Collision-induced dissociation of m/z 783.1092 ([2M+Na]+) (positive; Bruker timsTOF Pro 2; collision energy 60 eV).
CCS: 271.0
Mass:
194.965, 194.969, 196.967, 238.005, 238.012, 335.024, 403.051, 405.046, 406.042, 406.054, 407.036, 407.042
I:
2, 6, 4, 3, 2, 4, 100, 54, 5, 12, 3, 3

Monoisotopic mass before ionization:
380.0598
Molecular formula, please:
C17H17ClN2O4S
Any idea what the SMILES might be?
CCOC(=O)CC1C(=O)NCCN1C(=O)c1sc2ccccc2c1Cl
